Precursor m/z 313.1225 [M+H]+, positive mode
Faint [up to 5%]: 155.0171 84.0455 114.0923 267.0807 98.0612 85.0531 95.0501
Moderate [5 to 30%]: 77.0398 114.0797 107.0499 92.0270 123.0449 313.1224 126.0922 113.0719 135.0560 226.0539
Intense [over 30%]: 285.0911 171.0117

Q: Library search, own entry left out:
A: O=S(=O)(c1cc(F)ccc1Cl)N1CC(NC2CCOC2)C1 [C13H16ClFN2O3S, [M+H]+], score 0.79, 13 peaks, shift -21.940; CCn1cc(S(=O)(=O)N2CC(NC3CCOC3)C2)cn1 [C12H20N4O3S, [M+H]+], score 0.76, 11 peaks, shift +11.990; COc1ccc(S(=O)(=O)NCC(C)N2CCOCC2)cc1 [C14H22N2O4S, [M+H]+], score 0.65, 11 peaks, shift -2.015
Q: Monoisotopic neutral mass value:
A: 312.1144
Q: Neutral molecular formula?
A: C14H20N2O4S
Q: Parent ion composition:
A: C14H21N2O4S+
Q: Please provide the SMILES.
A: N(C1CCOC1)C1CN(S(=O)(=O)c2ccc(OC)cc2)C1
Q: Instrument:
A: Bruker timsTOF Pro 2
Q: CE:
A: 20/40/60 eV combined
Q: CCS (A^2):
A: 173.5
